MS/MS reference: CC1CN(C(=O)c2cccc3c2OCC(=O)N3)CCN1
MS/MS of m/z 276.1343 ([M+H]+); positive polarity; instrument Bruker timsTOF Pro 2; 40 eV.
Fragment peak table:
92.050 3 C6H6N+
93.034 2 C6H5O+
105.034 7 C7H5O+
106.030 13 C6H4NO+
120.045 5 C7H6NO+
146.025 7 C8H4NO2+
148.040 52 C8H6NO2+
176.035 100 C9H6NO3+
Collision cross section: 165.0
